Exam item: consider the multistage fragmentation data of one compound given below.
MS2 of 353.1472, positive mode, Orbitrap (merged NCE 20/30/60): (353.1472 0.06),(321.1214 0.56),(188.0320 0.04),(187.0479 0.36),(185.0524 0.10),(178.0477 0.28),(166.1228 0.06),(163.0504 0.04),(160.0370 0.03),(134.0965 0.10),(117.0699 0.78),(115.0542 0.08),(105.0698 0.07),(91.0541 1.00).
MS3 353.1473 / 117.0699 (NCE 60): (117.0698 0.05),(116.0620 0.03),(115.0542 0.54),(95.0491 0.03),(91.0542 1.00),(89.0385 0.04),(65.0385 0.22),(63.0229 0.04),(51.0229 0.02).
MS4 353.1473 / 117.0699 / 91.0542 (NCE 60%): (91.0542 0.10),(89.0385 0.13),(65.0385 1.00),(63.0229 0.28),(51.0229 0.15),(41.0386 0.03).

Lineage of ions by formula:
C18H20F3N2O2+, minus C9H11F3N2O2 gives C9H9+, minus C2H2 gives C7H7+
ADDUCT	[M+H]+
FORMULA	C18H19F3N2O2
SMILES	COCC(Cc1ccccc1)NC(=O)Cc1cccc(C(F)(F)F)n1
